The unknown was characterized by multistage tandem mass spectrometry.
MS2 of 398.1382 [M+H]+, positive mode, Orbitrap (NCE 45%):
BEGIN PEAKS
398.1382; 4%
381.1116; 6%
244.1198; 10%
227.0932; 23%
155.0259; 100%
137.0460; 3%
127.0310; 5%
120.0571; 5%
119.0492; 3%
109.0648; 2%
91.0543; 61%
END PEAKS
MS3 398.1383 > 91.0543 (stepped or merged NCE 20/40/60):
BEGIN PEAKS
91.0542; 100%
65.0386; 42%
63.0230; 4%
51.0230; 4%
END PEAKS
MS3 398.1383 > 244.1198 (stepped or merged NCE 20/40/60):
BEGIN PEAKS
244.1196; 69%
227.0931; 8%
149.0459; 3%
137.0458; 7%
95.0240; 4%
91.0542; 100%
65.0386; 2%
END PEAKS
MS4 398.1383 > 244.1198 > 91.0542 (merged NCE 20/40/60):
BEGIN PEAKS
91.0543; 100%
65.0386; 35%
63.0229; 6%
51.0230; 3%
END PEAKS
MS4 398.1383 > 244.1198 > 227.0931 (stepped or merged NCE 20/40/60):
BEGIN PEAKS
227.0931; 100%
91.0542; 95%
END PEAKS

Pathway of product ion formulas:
C20H21ClN5O2+ -(C13H14ClN5O2)-> C7H7+
C20H21ClN5O2+ -(C8H7ClO)-> C12H14N5O+ -(C5H7N5O)-> C7H7+
C20H21ClN5O2+ -(C8H7ClO)-> C12H14N5O+ -(H3N)-> C12H11N4O+
Give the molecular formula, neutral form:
C20H20ClN5O2
Give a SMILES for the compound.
NC(=O)c1cnc(NCCc2ccc(O)c(Cl)c2)nc1NCc1ccccc1
